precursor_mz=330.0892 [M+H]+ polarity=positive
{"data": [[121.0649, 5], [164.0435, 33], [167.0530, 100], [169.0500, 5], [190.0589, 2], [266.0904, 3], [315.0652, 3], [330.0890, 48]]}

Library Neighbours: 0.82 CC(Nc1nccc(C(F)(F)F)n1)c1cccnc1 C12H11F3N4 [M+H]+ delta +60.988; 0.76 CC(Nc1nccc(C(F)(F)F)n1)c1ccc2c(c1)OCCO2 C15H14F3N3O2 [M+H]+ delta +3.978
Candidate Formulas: C11H22Cl2N3O2P (-2.3 ppm), C14H14F3N3OS (+2.9 ppm), C16H12F5NO (-6.0 ppm), C15H15F3NO2P (+8.1 ppm); 74 CHNOPSFCl formulas within 10 ppm
Formula: C14H14F3N3OS
Fragments: 315.0652 C13H12F3N3OS+; 167.0530 C9H11OS+; 164.0435 C5H5F3N3+
Rdbe: 8
Smiles: CC(Nc1nccc(C(F)(F)F)n1)c1ccc(S(C)=O)cc1
Instrument: Bruker timsTOF Pro 2
Collision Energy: 20 eV
Ccs: 171.3
